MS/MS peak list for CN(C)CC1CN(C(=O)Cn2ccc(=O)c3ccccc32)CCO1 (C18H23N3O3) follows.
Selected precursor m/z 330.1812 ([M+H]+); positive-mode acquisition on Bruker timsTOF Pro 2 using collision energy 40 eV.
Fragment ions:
strong (>30%): 186.056 [C11H8NO2+]
medium (5-30%): 158.061 [C10H8NO+] 145.134 [C7H17N2O+] 130.066 [C9H8N+]
weak (<5%): 185.129 [C9H17N2O2+]
CCS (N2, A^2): 166.7
